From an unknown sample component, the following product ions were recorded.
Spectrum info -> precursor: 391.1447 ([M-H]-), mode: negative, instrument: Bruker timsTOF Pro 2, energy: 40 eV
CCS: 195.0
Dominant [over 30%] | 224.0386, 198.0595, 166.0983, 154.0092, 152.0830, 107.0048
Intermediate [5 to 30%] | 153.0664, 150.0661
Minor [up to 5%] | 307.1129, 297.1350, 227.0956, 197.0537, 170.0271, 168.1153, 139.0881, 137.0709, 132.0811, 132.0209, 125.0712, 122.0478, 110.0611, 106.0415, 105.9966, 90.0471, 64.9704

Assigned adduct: [M-H]-. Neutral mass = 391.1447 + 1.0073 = 392.1520 Da.
Elemental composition C18H24N4O4S (+0.4 ppm, RDBE 9), picked from 130 formulas within 10 ppm.
My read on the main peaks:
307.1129 C15H19N2O3S-, loss of C3H4N2O
224.0386 C10H10NO3S-, loss of C8H13N3O
198.0595 C9H12NO2S-, loss of C9H11N3O2
166.0983 C8H12N3O-, loss of C10H11NO3S
152.0830 C7H10N3O-, loss of C11H13NO3S
150.0661 C7H8N3O-, loss of C11H15NO3S
90.0471 C7H6-, loss of C11H17N4O4S
Substructure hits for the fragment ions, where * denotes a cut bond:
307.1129 *C1CCCN(C(=O)Cc2ccc(S(=O)(=O)NCC)cc2)C1
224.0386 *C(=O)Cc1ccc(S(=O)(=O)NCC)cc1
198.0595 *Cc1ccc(S(=O)(=O)NCC)cc1
166.0983 *N1CCCC(c2nc(C)no2)C1
The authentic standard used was N-ethyl-4-{2-[3-(3-methyl-1,2,4-oxadiazol-5-yl)piperidin-1-yl]-2-oxoethyl}benzene-1-sulfonamide, C18H24N4O4S, SMILES CCNS(=O)(=O)c1ccc(CC(=O)N2CCCC(c3nc(C)no3)C2)cc1.
